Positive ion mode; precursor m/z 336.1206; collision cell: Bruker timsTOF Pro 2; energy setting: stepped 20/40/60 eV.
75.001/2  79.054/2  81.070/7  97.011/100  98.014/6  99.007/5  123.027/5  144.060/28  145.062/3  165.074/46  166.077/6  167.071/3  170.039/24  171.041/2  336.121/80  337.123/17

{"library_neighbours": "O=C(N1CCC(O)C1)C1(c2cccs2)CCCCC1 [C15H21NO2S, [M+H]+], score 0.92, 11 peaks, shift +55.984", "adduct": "[M+H]+", "candidate_formulas": "C16H21N3OS2 (+2.1 ppm), C18H19F2NOS (-6.6 ppm), C11H21F3NO5P (+7.1 ppm), C10H17F4N3O5 (+8.6 ppm); 66 CHNOPSFCl formulas within 10 ppm", "formula": "C16H21N3OS2", "fragments": "170.039 C6H8N3OS+; 165.074 C10H13S+; 144.060 C5H10N3S+; 97.011 C5H5S+; 81.070 C6H9+", "groups": "amide, thiophene", "name": "N-[5-(propan-2-yl)-1,3,4-thiadiazol-2-yl]-1-(thiophen-2-yl)cyclohexane-1-carboxamide", "smiles": "CC(C)c1nnc(NC(=O)C2(c3cccs3)CCCCC2)s1"}
